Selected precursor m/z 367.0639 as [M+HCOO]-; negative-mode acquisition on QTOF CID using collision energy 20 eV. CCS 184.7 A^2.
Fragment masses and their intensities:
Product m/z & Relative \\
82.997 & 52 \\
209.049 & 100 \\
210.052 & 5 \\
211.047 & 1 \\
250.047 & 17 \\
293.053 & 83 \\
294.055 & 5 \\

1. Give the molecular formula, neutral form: C14H15ClN4OS
2. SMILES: CC(NC(=O)N1CCc2cc(Cl)ccc2C1)c1csnn1
3. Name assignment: 6-chloro-N-[1-(1,2,3-thiadiazol-4-yl)ethyl]-1,2,3,4-tetrahydroisoquinoline-2-carboxamide
